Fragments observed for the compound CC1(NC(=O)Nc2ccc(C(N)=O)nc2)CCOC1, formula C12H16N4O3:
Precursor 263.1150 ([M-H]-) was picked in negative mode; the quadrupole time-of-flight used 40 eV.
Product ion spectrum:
mz, norm. int., assignment
93.046, 46, C5H5N2-
118.041, 2, C6H4N3-
136.052, 100, C6H6N3O-
CCS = 164.5
